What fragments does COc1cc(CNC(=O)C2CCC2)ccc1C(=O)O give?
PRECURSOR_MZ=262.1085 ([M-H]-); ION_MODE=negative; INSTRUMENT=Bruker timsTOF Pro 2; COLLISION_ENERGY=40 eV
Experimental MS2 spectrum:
92.0274 <57> C6H4O-, 93.0350 <52> C6H5O-, 98.0609 <618> C5H8NO-, 120.0457 <1000> C7H6NO-, 160.0776 <30>, 186.0935 <24>, 190.0841 <82> C11H12NO2-, 218.1163 <52> C13H16NO2-
